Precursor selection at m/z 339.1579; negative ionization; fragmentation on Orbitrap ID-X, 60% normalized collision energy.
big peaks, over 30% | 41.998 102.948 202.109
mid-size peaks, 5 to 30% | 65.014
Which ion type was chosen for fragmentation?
[M-H]-
Possible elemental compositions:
C17H20N6O2 (+1.2 ppm), C12H23F3N6S (-1.5 ppm), C12H21ClN10 (+3.7 ppm), C15H30FO3PS (+4.3 ppm); 24 CHNOPSFCl formulas within 5 ppm
Write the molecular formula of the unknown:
C17H20N6O2
Write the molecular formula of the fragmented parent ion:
C17H19N6O2-
Annotate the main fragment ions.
65.014 C3HN2-, 41.998 CNO-
Neutral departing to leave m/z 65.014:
C14H18N4O2
Identify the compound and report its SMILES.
Cc1cc(C)n(-c2cc(NCCNC(=O)c3ccco3)nc(C)n2)n1
